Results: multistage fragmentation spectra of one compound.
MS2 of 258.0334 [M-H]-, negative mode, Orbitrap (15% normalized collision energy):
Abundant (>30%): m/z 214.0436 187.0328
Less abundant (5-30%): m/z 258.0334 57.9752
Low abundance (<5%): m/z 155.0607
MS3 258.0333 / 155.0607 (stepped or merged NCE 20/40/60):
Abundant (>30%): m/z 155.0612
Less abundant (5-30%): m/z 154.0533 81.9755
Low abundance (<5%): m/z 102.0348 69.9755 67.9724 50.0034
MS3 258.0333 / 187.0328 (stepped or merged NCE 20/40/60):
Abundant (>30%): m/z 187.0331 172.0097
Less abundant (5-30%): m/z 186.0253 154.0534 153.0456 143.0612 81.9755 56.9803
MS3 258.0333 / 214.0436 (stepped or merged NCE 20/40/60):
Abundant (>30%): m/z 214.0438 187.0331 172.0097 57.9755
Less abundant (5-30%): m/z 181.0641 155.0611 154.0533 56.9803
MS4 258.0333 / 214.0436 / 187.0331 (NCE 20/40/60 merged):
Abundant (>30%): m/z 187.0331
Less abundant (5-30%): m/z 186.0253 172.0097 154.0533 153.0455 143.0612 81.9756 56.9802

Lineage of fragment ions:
C12H8N3O2S-, minus CO2 gives C11H8N3S-, minus CHN gives C10H7N2S-
1. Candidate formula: C12H9N3O2S
2. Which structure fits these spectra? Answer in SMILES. O=C([O-])C[n+]1c(-c2cscn2)[nH]c2ccccc21
